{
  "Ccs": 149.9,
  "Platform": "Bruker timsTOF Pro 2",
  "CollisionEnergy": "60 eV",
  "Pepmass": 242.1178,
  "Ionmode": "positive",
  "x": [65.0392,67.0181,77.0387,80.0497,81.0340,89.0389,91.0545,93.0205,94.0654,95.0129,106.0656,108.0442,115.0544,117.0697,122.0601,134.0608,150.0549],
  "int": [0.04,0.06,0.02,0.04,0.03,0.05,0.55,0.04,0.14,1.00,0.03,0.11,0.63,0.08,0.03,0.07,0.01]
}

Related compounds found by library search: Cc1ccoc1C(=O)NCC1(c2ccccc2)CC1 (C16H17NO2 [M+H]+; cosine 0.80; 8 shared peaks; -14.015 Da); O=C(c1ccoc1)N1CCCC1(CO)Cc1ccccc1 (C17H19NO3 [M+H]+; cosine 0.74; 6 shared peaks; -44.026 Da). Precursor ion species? [M+H-CH3OH]+. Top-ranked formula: C16H19NO3. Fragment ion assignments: 115.0544 C9H7+; 95.0129 C5H3O2+; 91.0545 C7H7+. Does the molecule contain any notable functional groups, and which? amide; methoxy; benzene ring; furan. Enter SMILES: COCC(Cc1ccccc1)N(C)C(=O)c1ccoc1. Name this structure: N-(1-methoxy-3-phenylpropan-2-yl)-N-methylfuran-3-carboxamide.
